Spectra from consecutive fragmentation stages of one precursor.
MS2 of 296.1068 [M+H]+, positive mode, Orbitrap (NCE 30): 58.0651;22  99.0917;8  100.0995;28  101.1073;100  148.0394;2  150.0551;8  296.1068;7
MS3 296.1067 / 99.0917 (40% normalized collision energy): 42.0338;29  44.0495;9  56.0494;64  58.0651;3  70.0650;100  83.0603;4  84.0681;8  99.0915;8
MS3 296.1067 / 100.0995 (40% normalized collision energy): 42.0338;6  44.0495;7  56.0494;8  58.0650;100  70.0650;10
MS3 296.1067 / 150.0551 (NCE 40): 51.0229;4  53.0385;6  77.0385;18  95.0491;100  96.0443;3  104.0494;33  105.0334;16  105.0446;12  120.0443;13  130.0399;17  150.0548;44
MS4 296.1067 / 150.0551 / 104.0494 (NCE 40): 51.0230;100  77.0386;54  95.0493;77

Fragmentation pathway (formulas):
C13H18N3O3S+, minus C8H7NO3S gives C5H11N2+
C13H18N3O3S+, minus C8H6NO3S gives C5H12N2+
Q: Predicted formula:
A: C13H17N3O3S
Q: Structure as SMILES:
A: CN1CCN(S(=O)(=O)Cc2noc3ccccc23)CC1
